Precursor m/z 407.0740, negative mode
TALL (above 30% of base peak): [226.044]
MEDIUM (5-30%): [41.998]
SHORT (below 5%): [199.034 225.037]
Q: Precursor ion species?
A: [M-H]-
Q: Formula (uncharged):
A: C21H17ClN4OS
Q: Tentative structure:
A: Nc1c(C(=O)NCCc2ccc(Cl)cc2)sc2nc(-c3ccncc3)ccc12
Q: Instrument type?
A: Orbitrap ID-X
Q: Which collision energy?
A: NCE 60%
